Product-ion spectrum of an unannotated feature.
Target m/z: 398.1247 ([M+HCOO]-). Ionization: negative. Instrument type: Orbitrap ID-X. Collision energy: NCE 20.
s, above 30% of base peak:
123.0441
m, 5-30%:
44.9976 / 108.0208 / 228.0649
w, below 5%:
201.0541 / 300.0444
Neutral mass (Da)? 353.1263. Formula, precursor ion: C21H20NO7-. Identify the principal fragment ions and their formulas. 44.9976 CHO2-. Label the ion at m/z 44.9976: CHO2-. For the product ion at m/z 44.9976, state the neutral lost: C20H19NO5. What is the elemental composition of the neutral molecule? C20H19NO5. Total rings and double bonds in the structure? 12. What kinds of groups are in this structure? ester; amide; methoxy; benzene ring; alkyne. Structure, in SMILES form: COC(=O)c1ccc(C(=O)NCC#CCOc2ccccc2OC)cc1.
